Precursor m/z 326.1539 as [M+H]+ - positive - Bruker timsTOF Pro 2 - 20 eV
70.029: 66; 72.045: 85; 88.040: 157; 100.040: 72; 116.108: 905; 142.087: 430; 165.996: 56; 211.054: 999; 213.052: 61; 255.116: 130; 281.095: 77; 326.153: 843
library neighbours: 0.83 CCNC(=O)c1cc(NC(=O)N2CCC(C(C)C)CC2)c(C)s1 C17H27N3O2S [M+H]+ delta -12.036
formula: C15H23N3O3S
fragments: 211.054 C9H11N2O2S+; 142.087 C7H12NO2+; 116.108 C6H14NO+
groups: amide, urea, morpholine, thiophene
smiles: CCNC(=O)c1cc(NC(=O)N2CCOCC2CC)c(C)s1
